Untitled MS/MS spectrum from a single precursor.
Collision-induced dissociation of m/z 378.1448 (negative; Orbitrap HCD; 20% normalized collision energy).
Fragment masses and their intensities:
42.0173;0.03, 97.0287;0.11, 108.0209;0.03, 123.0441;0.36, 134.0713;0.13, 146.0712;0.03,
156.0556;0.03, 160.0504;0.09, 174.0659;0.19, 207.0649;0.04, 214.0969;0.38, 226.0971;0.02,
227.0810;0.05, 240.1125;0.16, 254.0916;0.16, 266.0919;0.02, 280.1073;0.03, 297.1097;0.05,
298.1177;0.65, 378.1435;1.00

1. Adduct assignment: [M-H]-
2. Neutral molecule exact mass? 379.1532
3. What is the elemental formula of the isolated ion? C21H20N3O4-
4. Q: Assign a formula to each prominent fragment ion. 298.1177 C16H16N3O3-; 254.0916 C14H12N3O2-; 240.1125 C14H14N3O-; 214.0969 C12H12N3O-; 174.0659 C9H8N3O-; 160.0504 C8H6N3O-; 134.0713 C7H8N3-; 123.0441 C7H7O2-
5. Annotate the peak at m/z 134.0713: C7H8N3-
6. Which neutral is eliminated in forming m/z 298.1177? C5H4O
7. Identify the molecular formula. C21H21N3O4
8. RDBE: 13
9. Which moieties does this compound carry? amide, methoxy, nitrile, benzene ring, furan
10. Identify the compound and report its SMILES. COc1ccccc1OCC(=O)Nc1c(C#N)c(C)c(C)n1Cc1ccco1
